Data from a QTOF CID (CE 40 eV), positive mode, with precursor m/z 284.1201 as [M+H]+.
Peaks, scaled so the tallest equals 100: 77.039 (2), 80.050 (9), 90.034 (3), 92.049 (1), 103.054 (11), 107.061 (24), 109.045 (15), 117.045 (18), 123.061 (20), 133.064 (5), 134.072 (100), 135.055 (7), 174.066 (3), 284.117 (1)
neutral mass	283.1121
fragments	134.072 C7H8N3+, 123.061 C8H8F+, 117.045 C7H5N2+, 109.045 C7H6F+, 103.054 C8H7+
diagnostic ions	109.045 = fluorobenzyl
formula	C16H14FN3O
groups	amide, benzene ring, pyrazole, aryl fluoride
smiles	c1n[nH]c2c(NC(=O)CCc3ccccc3F)cccc12
